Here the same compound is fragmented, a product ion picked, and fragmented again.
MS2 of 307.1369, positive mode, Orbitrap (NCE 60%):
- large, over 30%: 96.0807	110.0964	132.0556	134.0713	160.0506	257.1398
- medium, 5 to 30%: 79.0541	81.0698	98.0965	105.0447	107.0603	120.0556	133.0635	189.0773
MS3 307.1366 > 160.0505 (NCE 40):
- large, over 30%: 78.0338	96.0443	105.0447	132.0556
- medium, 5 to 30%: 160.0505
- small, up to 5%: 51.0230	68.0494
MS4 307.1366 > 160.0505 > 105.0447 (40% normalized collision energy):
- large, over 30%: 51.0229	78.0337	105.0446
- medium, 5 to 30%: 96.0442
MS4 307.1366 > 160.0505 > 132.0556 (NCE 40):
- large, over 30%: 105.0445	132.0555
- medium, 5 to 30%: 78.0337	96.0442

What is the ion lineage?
C15H17F2N4O+ -(C7H11F2N)-> C8H6N3O+ -(C2HNO)-> C6H5N2+
C15H17F2N4O+ -(C7H11F2N)-> C8H6N3O+ -(CO)-> C7H6N3+
- What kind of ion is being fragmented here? [M+H]+
- Empirical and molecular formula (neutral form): C15H16F2N4O
- Give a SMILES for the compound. C12(CCN(C(=O)Cn3ncc4ncccc43)CC1)CC2(F)F
